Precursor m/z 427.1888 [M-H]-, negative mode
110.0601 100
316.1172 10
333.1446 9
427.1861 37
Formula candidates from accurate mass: C24H24N6O2 (0.0 ppm), C22H33ClO6 (-1.1 ppm), C19H24F4N6O (+3.0 ppm); 69 CHNOPSFCl formulas within 5 ppm. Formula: C24H24N6O2. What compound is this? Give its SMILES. Cc1ccc(CNC(=O)CCc2nnc3c4cc(-c5ccc(C)c(C)c5)nn4ccn23)o1. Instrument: Orbitrap ID-X. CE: NCE 20%.
